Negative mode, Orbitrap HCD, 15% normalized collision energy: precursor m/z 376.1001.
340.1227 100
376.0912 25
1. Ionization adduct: [M+Cl]-
2. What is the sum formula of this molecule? C17H19N5OS
3. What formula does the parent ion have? C17H19ClN5OS-
4. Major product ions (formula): 340.1227 C17H18N5OS-
5. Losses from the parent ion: ClH (hydrogen chloride) to 340.1227
6. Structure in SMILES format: c1cnc2ncnc(NCC(c3ccsc3)N3CCOCC3)c2c1
